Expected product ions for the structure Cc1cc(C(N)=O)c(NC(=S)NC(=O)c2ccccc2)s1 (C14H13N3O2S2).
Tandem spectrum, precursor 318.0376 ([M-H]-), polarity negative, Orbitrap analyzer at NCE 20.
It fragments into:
productMz <- c(57.975, 120.045, 121.040, 137.017, 155.028, 180.023, 196.984, 259.054, 284.049, 318.037)
h <- c(33, 9, 17, 3, 17, 9, 100, 5, 10, 5)
